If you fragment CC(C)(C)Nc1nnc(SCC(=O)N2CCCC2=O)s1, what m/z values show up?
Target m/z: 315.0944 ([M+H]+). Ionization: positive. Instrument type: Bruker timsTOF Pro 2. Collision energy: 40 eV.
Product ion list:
Dominant (30-100%): 173.979 [C4H4N3OS2+],98.035,126.055 [C6H8NO2+]. Intermediate (5-30%): 145.984 [C3H4N3S2+]. Minor (0-5%): 230.042 [C8H12N3OS2+],70.066 [C4H8N+].
